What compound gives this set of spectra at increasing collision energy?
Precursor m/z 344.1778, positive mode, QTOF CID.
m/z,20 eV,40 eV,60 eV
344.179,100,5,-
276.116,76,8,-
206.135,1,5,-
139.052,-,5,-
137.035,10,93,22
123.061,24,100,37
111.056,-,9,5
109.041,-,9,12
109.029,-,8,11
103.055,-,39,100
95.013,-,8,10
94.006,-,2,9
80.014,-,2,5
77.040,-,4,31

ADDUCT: [M+H]+
FRAGMENTS: 276.116 C14H15FN3O2+; 137.035 C6H5N2O2+; 123.061 C8H8F+
FORMULA: C19H22FN3O2
SMILES: c1cc(F)ccc1CCN(C(=O)c1ccc(=O)n(C)n1)C1CCCC1
NAME: N-cyclopentyl-N-[2-(4-fluorophenyl)ethyl]-1-methyl-6-oxo-1,6-dihydropyridazine-3-carboxamide
